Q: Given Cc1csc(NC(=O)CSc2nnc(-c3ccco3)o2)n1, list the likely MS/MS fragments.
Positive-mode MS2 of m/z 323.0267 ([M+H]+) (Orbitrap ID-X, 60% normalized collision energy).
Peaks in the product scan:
65.0382:4 73.0103:3 93.0331:3 95.0124:100 100.0212:4 113.0165:2 114.0244:5 115.0321:39 125.0165:3 127.0322:11 131.9934:14 140.0275:2 141.0115:5 143.0271:3 149.0344:3 159.0044:8 186.9995:3
